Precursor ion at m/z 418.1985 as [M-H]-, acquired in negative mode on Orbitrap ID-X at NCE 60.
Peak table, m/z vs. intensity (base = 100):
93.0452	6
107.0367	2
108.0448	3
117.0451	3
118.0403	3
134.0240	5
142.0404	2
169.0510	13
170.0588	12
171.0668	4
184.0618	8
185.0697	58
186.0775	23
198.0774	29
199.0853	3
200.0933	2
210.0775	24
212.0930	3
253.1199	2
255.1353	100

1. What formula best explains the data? C22H25N7O2
2. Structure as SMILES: CCOc1ccccc1NC(=O)N1CCN(c2ccc(Nc3cccnc3)nn2)CC1
